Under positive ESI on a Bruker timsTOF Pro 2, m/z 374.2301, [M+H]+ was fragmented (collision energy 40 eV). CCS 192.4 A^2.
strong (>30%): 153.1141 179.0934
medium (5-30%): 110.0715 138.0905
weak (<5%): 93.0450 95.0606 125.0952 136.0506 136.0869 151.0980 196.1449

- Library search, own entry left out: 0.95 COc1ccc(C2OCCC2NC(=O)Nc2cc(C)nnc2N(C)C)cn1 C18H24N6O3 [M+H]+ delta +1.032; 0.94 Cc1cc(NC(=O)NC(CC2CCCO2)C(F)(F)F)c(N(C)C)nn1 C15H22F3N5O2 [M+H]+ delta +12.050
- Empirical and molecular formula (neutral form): C18H27N7O2
- Ion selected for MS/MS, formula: C18H28N7O2+
- Which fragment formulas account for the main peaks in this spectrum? 179.0934 C8H11N4O+; 153.1141 C7H13N4+; 138.0905 C8H12NO+
- Connectivity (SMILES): n1cc(C2OCCC2NC(=O)Nc2cc(C)nnc2N(C)C)cn1C(C)C
